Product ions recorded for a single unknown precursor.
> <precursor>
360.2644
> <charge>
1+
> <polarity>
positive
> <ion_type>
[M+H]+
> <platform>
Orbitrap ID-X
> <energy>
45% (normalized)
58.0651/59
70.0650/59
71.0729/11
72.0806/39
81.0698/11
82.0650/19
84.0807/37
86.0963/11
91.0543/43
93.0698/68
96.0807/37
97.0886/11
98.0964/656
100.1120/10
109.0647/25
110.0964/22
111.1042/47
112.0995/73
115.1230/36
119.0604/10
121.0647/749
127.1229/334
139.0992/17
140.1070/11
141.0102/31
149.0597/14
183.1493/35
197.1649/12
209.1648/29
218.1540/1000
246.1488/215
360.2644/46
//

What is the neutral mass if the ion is [M+H]+? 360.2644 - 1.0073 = 359.2571 Da.
7 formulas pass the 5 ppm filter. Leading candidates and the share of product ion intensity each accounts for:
C21H33N3O2 -0.4 ppm, 99%
C16H34ClN7 +2.0 ppm, 68%
C18H34FN3O3 -3.6 ppm, 45%
C14H30FN9O +3.9 ppm, 66%
No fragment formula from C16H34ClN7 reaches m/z 183.1493, yet C21H33N3O2 explains it as C10H19N2O+.
Final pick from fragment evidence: C21H33N3O2, at -0.4 ppm, RDBE 7.
Fragment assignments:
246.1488 C15H20NO2+, loss of C6H14N2
218.1540 C14H20NO+, loss of C7H14N2O
127.1229 C7H15N2+, loss of C14H19NO2
121.0647 C8H9O+, loss of C13H25N3O
112.0995 C6H12N2+, loss of C15H22NO2
98.0964 C6H12N+, loss of C15H22N2O2
93.0698 C7H9+, loss of C14H25N3O2
The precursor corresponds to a C21H33N3O2 species with structure C1(CN2CCN(C)CC2C)CCN(C(=O)COc2ccccc2C)CC1.
